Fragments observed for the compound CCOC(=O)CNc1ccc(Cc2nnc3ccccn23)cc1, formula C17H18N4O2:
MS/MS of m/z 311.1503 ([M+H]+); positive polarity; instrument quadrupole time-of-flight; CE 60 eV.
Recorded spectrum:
78.0343	61
91.0547	116	C7H7+
116.0499	30	C8H6N+
117.0576	72	C8H7N+
118.0657	999	C8H8N+
132.0564	74	C7H6N3+
145.0764	76
164.0709	62	C9H10NO2+
